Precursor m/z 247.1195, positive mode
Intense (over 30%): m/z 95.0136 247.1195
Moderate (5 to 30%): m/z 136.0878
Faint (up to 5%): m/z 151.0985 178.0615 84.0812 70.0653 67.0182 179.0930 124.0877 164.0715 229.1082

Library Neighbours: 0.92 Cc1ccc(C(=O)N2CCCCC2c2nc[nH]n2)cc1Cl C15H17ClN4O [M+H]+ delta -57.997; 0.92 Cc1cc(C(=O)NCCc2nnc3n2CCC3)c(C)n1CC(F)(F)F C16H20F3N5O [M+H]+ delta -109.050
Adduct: [M+H]+
Neutral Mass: 246.1117
Formula: C12H14N4O2
Fragments: 151.0985 C7H11N4+; 136.0878 C7H10N3+; 95.0136 C5H3O2+
Groups: amide, piperidine, furan
Smiles: O=C(c1ccoc1)N1CCCCC1c1nc[nH]n1
Instrument: Bruker timsTOF Pro 2
Collision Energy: stepped 20/40/60 eV
Ccs: 150.0
